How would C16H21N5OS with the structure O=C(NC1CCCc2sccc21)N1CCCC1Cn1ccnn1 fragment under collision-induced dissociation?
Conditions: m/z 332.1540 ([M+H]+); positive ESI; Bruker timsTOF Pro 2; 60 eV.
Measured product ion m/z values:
77.0391, 6.2
84.0811, 21.8 C5H10N+
91.0551, 9.5
93.0703, 7.6
97.0112, 38.7 C5H5S+
103.0547, 23.7
109.0112, 3.3 C6H5S+
122.0186, 4.3 C7H6S+
127.0869, 26.5 C6H11N2O+
135.0267, 15.9 C8H7S+
137.0424, 100.0 C8H9S+
